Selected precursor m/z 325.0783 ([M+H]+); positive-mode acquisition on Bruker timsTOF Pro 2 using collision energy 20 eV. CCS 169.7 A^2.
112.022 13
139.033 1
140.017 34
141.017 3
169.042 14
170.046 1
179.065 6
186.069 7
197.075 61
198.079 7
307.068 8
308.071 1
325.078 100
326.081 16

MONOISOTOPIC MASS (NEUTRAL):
324.0699
Provide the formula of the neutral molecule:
C15H17ClN2O2S
Which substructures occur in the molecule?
amide, benzene ring, thiazole, aryl chloride
Structure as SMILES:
Cc1nc(CC(=O)NCC(C)Oc2ccc(Cl)cc2)cs1
